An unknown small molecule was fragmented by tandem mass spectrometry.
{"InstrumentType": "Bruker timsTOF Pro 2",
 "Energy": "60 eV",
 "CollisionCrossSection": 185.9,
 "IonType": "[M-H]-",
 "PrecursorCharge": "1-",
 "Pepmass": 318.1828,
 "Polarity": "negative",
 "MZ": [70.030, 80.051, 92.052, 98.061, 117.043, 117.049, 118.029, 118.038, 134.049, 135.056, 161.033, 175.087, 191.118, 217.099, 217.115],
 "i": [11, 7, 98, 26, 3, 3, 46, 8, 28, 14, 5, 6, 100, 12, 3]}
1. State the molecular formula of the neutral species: C17H25N3O3
2. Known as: N-[3-(tert-butylcarbamoyl)phenyl]-3-hydroxypiperidine-1-carboxamide
3. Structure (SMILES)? CC(C)(C)NC(=O)c1cccc(NC(=O)N2CCCC(O)C2)c1
